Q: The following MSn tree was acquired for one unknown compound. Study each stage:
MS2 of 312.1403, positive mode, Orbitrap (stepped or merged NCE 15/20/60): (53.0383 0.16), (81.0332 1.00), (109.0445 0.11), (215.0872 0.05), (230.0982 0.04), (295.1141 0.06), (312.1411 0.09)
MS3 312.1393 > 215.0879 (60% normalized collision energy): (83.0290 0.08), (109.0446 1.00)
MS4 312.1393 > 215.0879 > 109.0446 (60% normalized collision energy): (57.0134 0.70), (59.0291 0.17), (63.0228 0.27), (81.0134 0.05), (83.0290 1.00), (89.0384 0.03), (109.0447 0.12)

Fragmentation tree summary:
C19H19FNO2+ -(C5H7NO)-> C14H12FO+ -(C7H6O)-> C7H6F+
Q: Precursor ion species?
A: [M+H]+
Q: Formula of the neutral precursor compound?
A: C19H18FNO2
Q: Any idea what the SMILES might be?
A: Fc1ccccc1COc1cccc(CNCc2ccco2)c1
